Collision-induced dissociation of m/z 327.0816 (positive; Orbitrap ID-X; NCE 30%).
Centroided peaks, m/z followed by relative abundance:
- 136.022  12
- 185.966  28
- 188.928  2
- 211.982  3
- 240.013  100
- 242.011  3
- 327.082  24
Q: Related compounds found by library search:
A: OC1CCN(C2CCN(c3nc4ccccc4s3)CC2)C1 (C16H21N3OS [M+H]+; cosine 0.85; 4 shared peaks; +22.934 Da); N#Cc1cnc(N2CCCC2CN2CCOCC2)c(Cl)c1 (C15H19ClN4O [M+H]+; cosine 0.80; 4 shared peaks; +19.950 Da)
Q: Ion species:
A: [M+H]+
Q: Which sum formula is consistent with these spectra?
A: C13H19BrN4O
Q: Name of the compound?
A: 1-[1-(5-Bromopyrimidin-2-yl)piperidin-4-yl]pyrrolidin-3-ol
Q: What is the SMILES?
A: C1CN(c2ncc(Br)cn2)CCC1N1CCC(O)C1
